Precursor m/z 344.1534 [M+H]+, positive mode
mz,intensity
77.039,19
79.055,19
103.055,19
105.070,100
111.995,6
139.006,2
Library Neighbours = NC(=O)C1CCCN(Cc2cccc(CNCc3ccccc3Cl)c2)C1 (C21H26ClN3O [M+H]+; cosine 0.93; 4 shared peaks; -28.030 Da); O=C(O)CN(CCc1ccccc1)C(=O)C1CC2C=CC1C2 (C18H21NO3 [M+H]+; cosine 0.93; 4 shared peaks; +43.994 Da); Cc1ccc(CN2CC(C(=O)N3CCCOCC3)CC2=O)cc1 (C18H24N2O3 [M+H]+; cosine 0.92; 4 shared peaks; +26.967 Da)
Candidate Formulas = C11H24Cl2FN7 (+2.0 ppm), C19H22ClN3O (+2.9 ppm), C18H22N3O2P (+3.4 ppm), C13H29NO5S2 (-7.6 ppm), C9H17F4N9O (-9.0 ppm); 49 CHNOPSFCl formulas within 10 ppm
Formula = C19H22ClN3O
Fragments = 111.995 C5H3ClN+, 105.070 C8H9+, 103.055 C8H7+, 79.055 C6H7+, 77.039 C6H5+
Diagnostic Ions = 77.039 = phenyl
Smiles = N1(CCc2ccccc2)CCC(NC(=O)c2cc(Cl)ccn2)CC1
Instrument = Bruker timsTOF Pro 2
Collision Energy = 60 eV
Ccs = 180.1
